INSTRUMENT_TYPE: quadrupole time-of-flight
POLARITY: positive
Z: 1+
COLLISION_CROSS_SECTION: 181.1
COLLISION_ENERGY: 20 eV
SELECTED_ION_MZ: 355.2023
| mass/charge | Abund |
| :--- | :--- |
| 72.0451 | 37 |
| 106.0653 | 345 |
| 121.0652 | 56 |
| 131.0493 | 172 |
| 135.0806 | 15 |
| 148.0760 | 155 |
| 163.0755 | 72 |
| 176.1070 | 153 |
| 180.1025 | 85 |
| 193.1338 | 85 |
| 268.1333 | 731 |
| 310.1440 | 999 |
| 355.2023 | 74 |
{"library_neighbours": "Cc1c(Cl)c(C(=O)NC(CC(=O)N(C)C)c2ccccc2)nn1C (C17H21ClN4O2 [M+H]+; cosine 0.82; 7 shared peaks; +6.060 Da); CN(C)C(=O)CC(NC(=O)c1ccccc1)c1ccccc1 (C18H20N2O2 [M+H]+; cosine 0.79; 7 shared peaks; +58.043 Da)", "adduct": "[M+H]+", "neutral_mass": "354.1943", "formula": "C21H26N2O3", "smiles": "COc1ccccc1CCC(=O)NC(CC(=O)N(C)C)c1ccccc1"}
